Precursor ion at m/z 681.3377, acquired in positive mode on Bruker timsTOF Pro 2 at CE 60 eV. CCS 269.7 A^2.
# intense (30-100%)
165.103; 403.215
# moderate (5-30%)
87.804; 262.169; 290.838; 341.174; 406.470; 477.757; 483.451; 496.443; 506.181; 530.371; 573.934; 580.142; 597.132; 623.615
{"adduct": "[2M+H]+", "formula": "C17H20N6O2", "fragments": "165.103 C9H13N2O+", "rdbe": "11", "smiles": "CCC(C)n1nc(C(=O)Nc2nc3cc(C(N)=O)ccc3[nH]2)cc1C", "name": "2-[1-(butan-2-yl)-5-methyl-1H-pyrazole-3-amido]-1H-1,3-benzodiazole-5-carboxamide"}
